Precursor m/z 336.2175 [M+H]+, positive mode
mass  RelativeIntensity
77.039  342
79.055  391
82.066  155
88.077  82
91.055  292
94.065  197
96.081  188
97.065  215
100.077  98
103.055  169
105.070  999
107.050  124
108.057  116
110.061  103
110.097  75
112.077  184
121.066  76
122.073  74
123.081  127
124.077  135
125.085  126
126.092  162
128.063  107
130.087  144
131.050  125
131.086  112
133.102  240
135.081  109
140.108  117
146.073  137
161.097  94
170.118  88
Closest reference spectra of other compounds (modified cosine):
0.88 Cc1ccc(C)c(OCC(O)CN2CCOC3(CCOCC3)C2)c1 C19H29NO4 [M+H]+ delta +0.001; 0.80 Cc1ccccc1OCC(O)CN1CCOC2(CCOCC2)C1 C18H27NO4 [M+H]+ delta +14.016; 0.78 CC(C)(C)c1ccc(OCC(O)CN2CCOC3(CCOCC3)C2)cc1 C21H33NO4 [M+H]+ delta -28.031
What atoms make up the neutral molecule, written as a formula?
C19H29NO4
What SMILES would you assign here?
Cc1cc(C)cc(OCC(O)CN2CCOC3(CCOCC3)C2)c1
MS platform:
Bruker timsTOF Pro 2
CE:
60 eV
Collision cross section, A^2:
182.7
